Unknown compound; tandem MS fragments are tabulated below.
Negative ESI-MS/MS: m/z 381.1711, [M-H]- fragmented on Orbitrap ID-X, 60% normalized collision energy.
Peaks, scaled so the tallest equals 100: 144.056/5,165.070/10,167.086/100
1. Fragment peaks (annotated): 167.086 C13H11-; 165.070 C13H9-; 144.056 C8H6N3-
2. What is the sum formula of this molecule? C24H22N4O
3. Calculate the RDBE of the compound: 16
4. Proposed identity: 2,2-diphenyl-N-{2-[4-(pyridin-3-yl)-1H-pyrazol-1-yl]ethyl}acetamide
5. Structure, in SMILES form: c1(-c2cnn(CCNC(=O)C(c3ccccc3)c3ccccc3)c2)cccnc1
